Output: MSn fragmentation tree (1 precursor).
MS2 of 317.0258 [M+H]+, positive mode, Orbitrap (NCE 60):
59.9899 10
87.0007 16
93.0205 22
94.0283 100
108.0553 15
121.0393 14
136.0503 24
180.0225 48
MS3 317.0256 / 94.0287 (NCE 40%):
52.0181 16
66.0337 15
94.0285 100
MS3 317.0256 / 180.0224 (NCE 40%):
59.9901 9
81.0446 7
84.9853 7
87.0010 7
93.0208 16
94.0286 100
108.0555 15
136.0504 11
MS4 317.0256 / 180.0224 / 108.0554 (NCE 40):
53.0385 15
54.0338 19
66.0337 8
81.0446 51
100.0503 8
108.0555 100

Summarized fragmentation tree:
C14H10ClN4OS+, minus C7H4ClN gives C7H6N3OS+, minus C2OS gives C5H6N3+
Question: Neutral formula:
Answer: C14H9ClN4OS
Question: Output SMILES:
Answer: C1Sc2nnc(-c3ccco3)n2N=C1c1ccccc1Cl
